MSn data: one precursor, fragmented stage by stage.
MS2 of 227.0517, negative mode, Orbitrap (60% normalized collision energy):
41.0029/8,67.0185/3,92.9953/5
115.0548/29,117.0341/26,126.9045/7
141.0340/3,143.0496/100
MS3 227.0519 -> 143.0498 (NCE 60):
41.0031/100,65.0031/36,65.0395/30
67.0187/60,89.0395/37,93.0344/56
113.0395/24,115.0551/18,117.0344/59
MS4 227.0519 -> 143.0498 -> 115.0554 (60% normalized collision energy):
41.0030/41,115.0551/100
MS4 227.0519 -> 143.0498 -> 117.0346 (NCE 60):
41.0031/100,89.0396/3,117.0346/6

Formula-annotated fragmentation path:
C11H9F2O3- -(CH2F2O2)-> C10H7O- -(CO)-> C9H7-
C11H9F2O3- -(CH2F2O2)-> C10H7O- -(C2H2)-> C8H5O-
{"adduct": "[M-H]-", "formula": "C11H10F2O3", "smiles": "O=C(O)C1Cc2ccccc2OC1C(F)F"}
